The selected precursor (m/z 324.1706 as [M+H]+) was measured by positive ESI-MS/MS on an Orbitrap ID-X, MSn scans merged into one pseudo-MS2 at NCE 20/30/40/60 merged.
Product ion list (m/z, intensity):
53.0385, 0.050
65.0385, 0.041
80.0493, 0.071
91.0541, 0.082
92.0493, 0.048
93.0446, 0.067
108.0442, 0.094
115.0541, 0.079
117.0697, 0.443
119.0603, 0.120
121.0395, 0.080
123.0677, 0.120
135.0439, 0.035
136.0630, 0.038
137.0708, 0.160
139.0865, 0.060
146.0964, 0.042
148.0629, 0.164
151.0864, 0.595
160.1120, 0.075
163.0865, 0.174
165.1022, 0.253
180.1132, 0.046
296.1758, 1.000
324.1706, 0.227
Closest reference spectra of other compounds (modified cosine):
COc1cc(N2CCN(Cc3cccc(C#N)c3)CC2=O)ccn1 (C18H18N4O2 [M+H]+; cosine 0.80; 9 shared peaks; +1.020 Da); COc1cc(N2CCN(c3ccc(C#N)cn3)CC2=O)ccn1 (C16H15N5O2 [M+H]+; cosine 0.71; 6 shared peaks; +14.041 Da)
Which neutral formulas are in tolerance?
C19H21N3O2 (-0.2 ppm), C16H25ClF3N (+1.7 ppm), C12H21N9S (-2.3 ppm), C13H27Cl2N5 (-3.2 ppm); 14 CHNOPSFCl formulas within 5 ppm
Molecular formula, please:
C19H21N3O2
Elemental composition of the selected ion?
C19H22N3O2+
Interpreted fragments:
296.1758 C18H22N3O+, 151.0864 C8H11N2O+, 117.0697 C9H9+
What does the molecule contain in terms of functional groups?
lactam, methoxy, tertiary amine, benzene ring, pyridine, piperazine
Any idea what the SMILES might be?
COc1cc(N2CCN(C3Cc4ccccc4C3)CC2=O)ccn1
